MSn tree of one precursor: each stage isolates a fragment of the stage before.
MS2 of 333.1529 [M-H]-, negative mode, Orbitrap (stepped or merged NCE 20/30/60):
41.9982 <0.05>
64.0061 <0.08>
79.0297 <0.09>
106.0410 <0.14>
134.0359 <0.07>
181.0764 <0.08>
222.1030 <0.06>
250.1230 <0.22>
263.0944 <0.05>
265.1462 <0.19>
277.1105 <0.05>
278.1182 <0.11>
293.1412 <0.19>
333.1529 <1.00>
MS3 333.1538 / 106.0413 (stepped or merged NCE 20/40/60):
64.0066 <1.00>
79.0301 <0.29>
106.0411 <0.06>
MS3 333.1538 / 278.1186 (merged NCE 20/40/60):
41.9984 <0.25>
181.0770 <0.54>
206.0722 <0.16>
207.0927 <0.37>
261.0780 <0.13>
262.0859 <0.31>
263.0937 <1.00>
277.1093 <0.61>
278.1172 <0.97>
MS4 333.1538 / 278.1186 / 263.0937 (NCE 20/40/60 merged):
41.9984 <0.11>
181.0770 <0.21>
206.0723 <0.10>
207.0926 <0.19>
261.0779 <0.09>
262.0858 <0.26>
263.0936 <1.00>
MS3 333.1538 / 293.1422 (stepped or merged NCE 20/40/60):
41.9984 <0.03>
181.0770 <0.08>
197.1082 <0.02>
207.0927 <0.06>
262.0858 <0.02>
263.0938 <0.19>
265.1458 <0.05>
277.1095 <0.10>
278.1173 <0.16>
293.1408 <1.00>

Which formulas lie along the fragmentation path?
C17H19F2N4O-, minus C12H15F2NO gives C5H4N3-
C17H19F2N4O-, minus CH5F2 gives C16H14N4O-, minus CH3 gives C15H11N4O-
C17H19F2N4O-, minus F2H2 gives C17H17N4O-
1. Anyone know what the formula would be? C17H20F2N4O
2. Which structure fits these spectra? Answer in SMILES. FC(F)c1c(NC(=O)N2CC(C)(C)C2c2ccccc2)cnn1C
